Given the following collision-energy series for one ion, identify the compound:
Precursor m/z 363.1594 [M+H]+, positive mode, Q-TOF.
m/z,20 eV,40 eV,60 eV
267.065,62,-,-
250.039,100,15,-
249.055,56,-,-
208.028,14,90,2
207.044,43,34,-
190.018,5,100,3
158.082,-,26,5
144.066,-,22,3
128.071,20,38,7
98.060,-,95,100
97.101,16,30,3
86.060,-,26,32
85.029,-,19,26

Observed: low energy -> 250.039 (C8H12NO6S+) base peak; high energy -> 98.060 (C5H8NO+) base peak.
Formula: C15H26N2O6S
Name: 2-(4-{2-[(4-methylcyclohexyl)sulfamoyl]acetyl}morpholin-2-yl)acetic acid
Smiles: CC1CCC(NS(=O)(=O)CC(=O)N2CCOC(CC(=O)O)C2)CC1
